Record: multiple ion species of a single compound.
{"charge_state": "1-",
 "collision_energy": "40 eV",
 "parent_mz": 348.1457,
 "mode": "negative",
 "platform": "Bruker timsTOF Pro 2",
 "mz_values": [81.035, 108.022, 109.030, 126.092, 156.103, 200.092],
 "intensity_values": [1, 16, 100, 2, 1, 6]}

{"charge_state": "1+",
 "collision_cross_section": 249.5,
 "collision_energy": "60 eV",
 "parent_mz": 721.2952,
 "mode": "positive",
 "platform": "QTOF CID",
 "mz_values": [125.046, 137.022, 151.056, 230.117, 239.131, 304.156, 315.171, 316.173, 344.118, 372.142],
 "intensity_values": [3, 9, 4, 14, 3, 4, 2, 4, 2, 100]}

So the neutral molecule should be 349.1530 from 348.1457 as [M-H]-, 349.1530 from 721.2952 as [2M+Na]+.
{"formula": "C18H23NO6", "fragments": "from the [2M+Na]+ precursor, 372.142 C18H23NNaO6+; 304.156 C17H22NO4+; 230.117 C14H16NO2+; 137.022 C7H5O3+", "smiles": "CCCN(CC1COc2ccccc2O1)C(=O)C1CCC(C(=O)O)O1", "name": "rac-(2R,5S)-5-{[(2,3-dihydro-1,4-benzodioxin-2-yl)methyl](propyl)carbamoyl}oxolane-2-carboxylic acid"}
